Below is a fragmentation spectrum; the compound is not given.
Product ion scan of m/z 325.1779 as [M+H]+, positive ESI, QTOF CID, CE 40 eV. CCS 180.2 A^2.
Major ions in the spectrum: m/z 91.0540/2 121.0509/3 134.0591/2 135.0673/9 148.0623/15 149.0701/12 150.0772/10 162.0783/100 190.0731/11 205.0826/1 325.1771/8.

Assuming [M+H]+, subtracting the adduct gives 325.1779 - 1.0073 = 324.1706 Da for the neutral.
Even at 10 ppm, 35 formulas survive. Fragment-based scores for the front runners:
C14H21FN6O2 -1.2 ppm, 100%
C17H20N6O +2.4 ppm, 100%
C15H25N4O2P -2.7 ppm, 100%
C16H24N2O5 +6.5 ppm, 100%
Fragment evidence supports C17H20N6O and C16H24N2O5 equally; accepted formula C17H20N6O at +2.4 ppm with RDBE 11.
Candidate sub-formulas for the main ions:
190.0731 C8H8N5O+, loss of C9H13N
162.0783 C7H8N5+, loss of C10H13NO
150.0772 C6H8N5+, loss of C11H13NO
148.0623 C6H6N5+, loss of C11H15NO
121.0509 C5H5N4+, loss of C12H16N2O
Suggested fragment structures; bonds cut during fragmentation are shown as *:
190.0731 *C(=O)CN(C)c1ncnc2nc[nH]c12
162.0783 *CN(C)c1ncnc2nc[nH]c12
150.0772 *N(C)c1ncnc2nc[nH]c12
148.0623 *N(C)c1ncnc2nc[nH]c12
Structure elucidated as CC(CNC(=O)CN(C)c1ncnc2nc[nH]c12)c1ccccc1; its formula is C17H20N6O.
